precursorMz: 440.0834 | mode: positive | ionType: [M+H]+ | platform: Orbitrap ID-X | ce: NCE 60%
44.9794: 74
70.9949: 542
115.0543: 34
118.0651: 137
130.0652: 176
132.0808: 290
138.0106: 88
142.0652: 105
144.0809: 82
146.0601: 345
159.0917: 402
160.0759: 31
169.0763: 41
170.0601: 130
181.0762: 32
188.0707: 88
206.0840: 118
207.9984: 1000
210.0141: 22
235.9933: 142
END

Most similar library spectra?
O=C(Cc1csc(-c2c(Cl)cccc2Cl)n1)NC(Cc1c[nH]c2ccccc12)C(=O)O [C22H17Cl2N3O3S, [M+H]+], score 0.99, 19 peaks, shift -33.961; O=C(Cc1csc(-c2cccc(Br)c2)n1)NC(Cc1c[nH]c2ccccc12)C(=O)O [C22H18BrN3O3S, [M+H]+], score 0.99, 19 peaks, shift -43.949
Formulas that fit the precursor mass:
C14H20Cl2FN7O2S (+0.2 ppm), C11H14F5N5O8 (-0.3 ppm), C22H18ClN3O3S (+0.9 ppm); 148 CHNOPSFCl formulas within 5 ppm
Neutral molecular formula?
C22H18ClN3O3S
Fragmentation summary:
235.9933 C11H7ClNOS+; 207.9984 C10H7ClNS+; 170.0601 C11H8NO+; 159.0917 C10H11N2+; 142.0652 C10H8N+; 132.0808 C9H10N+; 130.0652 C9H8N+; 118.0651 C8H8N+
From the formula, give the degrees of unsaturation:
15
